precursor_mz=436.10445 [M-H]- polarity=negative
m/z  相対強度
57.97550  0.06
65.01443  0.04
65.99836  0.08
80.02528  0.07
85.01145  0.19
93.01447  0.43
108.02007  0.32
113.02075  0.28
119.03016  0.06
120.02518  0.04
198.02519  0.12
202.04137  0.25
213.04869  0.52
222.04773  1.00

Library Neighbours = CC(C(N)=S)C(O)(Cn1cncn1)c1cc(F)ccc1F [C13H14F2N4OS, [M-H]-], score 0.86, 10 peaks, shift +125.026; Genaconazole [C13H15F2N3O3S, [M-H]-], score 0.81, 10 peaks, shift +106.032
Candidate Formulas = C22H17F2N5OS (-1.1 ppm), C18H29Cl2N3OS2 (-2.7 ppm), C17H12F5N9 (-4.2 ppm), C20H22F2N3O2PS (-4.8 ppm); 123 CHNOPSFCl formulas within 5 ppm
Formula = C22H17F2N5OS
Fragments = 213.04869 C12H9N2S-, 108.02007 C4H2N3O-, 93.01447 C6H2F-
Rdbe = 16
Smiles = CC(c1nc(-c2ccc(C#N)cc2)cs1)C(O)(Cn1cncn1)c1cc(F)ccc1F
Name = Isavuconazole
Instrument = Orbitrap ID-X, MSn scans merged into one pseudo-MS2
Collision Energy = stepped or merged NCE 20/30/40/60
